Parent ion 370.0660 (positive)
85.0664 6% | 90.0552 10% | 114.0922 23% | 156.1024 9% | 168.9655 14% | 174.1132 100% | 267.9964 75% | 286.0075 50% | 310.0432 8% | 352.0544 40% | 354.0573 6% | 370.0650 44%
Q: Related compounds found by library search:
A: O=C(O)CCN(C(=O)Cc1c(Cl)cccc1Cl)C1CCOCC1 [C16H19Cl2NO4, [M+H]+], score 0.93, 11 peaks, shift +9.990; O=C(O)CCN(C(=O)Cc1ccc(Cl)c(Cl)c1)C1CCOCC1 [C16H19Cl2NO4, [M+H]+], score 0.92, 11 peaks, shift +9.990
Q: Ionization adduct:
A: [M+H]+
Q: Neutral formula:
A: C16H20BrNO4
Q: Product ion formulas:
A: 286.0075 C11H13BrNO3+, 267.9964 C11H11BrNO2+, 174.1132 C8H16NO3+
Q: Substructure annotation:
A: carboxylic acid, amide, benzene ring, aryl bromide
Q: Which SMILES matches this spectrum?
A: O=C(O)CCN(C(=O)Cc1cccc(Br)c1)C1CCOCC1
Q: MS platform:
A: Bruker timsTOF Pro 2
Q: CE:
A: 20 eV
Q: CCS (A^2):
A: 177.2
